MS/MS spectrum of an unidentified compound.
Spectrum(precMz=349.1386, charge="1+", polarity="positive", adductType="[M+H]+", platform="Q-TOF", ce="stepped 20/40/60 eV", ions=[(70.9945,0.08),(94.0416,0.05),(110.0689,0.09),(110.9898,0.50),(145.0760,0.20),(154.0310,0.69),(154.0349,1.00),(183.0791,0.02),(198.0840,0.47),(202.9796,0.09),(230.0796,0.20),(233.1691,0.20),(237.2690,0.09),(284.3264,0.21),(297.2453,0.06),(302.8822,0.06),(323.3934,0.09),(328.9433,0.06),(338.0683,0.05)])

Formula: C18H21FN2O2S
Groups: amide; benzene ring; thiophene; aryl fluoride
Smiles: CCN(C(=O)CN(C)C(=O)c1cccs1)C(C)c1ccc(F)cc1
